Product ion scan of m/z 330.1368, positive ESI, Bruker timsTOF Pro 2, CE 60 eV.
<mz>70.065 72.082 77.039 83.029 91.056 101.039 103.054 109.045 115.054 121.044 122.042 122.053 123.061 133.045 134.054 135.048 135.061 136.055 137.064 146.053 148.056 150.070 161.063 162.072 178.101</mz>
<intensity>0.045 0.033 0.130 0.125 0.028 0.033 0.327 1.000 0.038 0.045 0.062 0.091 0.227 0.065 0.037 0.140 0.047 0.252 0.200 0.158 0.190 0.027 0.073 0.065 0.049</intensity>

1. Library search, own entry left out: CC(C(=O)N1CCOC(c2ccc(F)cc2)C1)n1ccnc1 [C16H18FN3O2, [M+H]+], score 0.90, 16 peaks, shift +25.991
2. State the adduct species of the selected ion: [M+H]+
3. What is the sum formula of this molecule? C16H16FN5O2
4. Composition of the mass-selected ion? C16H17FN5O2+
5. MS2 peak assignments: 137.064 C8H8FN+; 136.055 C8H7FN+; 123.061 C8H8F+; 109.045 C7H6F+; 103.054 C8H7+
6. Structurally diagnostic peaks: 109.045 = fluorobenzyl, 77.039 = phenyl
7. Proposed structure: CC1CN(C(=O)Cn2cnc(C#N)n2)CC(c2ccc(F)cc2)O1
